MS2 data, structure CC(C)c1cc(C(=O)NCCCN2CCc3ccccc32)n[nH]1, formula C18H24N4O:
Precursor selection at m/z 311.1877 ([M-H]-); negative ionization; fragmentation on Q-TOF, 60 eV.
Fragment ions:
65.0144 | 28 (C3HN2-)
81.0450 | 24 (C4H5N2-)
93.0461 | 22 (C5H5N2-)
107.0622 | 52 (C6H7N2-)
109.0767 | 71 (C6H9N2-)
116.0505 | 100 (C8H6N-)
118.0658 | 18 (C8H8N-)
Ion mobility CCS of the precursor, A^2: 185.6
